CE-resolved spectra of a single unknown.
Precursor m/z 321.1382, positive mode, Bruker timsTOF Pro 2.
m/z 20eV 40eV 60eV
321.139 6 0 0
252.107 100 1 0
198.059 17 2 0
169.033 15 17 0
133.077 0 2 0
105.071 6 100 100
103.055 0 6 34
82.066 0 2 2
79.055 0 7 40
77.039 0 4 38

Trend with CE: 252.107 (C13H18NO2S+) dominant early, 105.071 (C8H9+) dominant late.
{"adduct": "[M+H]+", "fragments": "252.107 C13H18NO2S+, 198.059 C9H12NO2S+, 169.033 C8H9O2S+, 105.071 C8H9+, 103.055 C8H7+, 77.039 C6H5+", "formula": "C15H20N4O2S", "smiles": "Cc1ccc(S(=O)(=O)N2CCCC(n3ccnn3)C2)c(C)c1"}
